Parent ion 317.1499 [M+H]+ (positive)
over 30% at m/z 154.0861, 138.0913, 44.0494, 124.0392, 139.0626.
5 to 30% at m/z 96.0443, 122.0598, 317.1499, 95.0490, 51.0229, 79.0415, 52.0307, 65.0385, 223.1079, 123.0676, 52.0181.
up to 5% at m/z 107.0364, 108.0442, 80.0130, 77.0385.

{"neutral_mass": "316.1423", "candidate_formulas": "C17H26ClFS (-0.5 ppm), C17H20N2O4 (+1.0 ppm), C10H17F5N6 (-2.7 ppm), C14H27ClF2OS (-4.1 ppm), C11H21N6O3P (+4.3 ppm); 22 CHNOPSFCl formulas within 5 ppm", "formula": "C17H20N2O4", "fragments": "154.0861 C8H12NO2+, 138.0913 C8H12NO+, 44.0494 C2H6N+", "groups": "methoxy; urea; benzene ring", "smiles": "COc1ccc(NC(=O)NCCOc2ccccc2)c(OC)c1", "instrument": "Orbitrap ID-X, MSn scans merged into one pseudo-MS2", "collision_energy": "stepped or merged NCE 15/20/40/60"}
